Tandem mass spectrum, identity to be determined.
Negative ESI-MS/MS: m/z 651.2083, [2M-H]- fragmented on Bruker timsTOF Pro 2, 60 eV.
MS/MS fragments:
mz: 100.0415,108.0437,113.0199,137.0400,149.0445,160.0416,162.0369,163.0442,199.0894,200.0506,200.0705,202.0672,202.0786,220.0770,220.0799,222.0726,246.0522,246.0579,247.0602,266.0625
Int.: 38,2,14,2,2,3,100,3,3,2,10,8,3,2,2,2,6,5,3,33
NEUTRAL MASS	326.1078
FORMULA	C15H16F2N2O4
GROUPS	carboxylic acid; amide; benzene ring; aryl fluoride
SMILES	CC(=O)NC(CC(=O)NC1(C(=O)O)CC1)c1c(F)cccc1F
